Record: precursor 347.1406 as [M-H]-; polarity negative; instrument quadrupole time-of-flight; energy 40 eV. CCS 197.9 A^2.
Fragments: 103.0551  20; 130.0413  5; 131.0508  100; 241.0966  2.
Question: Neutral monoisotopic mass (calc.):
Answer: 348.1474
Question: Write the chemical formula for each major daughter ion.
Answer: 131.0508 C9H7O-; 130.0413 C9H6O-; 103.0551 C8H7-
Question: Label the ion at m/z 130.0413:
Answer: C9H6O-
Question: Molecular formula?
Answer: C21H20N2O3
Question: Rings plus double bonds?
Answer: 13
Question: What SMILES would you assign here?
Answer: O=C(NCc1ccc(N2CCCC2=O)cc1)C1=Cc2ccccc2OC1
